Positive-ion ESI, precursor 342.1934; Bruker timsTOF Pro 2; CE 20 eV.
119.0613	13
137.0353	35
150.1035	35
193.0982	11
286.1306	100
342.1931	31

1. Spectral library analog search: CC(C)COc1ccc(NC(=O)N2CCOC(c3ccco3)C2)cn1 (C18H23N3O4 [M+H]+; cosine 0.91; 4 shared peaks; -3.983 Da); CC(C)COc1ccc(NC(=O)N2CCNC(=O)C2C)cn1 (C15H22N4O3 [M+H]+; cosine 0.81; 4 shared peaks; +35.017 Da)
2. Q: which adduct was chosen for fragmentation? [M+H]+
3. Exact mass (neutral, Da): 341.1852
4. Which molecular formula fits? C18H23N5O2
5. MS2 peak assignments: 286.1306 C14H16N5O2+; 150.1035 C8H12N3+; 137.0353 C6H5N2O2+
6. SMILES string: C#CCn1cc(CN(C)C(=O)Nc2ccc(OCC(C)C)nc2)cn1
